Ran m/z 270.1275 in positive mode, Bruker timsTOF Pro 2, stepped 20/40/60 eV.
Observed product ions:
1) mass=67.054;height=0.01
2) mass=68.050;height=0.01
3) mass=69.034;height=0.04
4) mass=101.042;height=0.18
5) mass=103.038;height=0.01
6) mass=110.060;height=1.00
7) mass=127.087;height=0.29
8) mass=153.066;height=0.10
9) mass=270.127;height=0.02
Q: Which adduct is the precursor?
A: [M+H]+
Q: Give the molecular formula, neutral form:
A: C12H19N3O2S
Q: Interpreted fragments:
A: 127.087 C6H11N2O+; 110.060 C6H8NO+; 101.042 C5H9S+
Q: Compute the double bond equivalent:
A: 5
Q: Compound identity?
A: 3-[(4,5-dimethyl-1,3-oxazol-2-yl)methyl]-1-[(thiolan-2-yl)methyl]urea
Q: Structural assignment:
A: Cc1nc(CNC(=O)NCC2CCCS2)oc1C
